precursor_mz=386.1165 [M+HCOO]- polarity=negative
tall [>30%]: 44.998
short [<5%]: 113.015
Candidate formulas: C20H20ClNO2 (+0.1 ppm), C12H22Cl2FN5O (-0.7 ppm), C12H24ClN3O4S (+2.0 ppm), C10H23N5O4S2 (-2.5 ppm); 33 CHNOPSFCl formulas within 5 ppm. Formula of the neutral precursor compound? C20H20ClNO2. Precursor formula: C21H21ClNO4-. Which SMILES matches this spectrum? CC(Cc1cc2ccccc2o1)NC(=O)CCc1cccc(Cl)c1. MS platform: Orbitrap ID-X. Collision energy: 20% (normalized).
